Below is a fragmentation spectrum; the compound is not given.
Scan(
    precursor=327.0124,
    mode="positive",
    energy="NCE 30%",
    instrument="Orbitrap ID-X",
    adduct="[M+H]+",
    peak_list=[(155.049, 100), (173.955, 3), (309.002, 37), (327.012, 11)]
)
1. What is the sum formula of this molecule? C16H11BrN2O
2. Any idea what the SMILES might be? O=C(Nc1ccc(Br)cn1)c1ccc2ccccc2c1
